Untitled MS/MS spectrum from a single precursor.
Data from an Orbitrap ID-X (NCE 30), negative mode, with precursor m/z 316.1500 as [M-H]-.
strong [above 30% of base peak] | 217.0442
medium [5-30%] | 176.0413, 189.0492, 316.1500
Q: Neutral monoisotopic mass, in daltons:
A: 317.1562
Q: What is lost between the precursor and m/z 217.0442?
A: C6H13N
Q: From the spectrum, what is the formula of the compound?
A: C17H23N3OS
Q: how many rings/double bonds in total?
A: 8
Q: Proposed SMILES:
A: c1c(C)c(C)cc2[nH]c(SCC(=O)N3CCCCCC3)nc12
Q: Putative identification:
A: 2-(1-azepanyl)-2-oxoethyl 5,6-dimethyl-1H-benzimidazol-2-yl sulfide
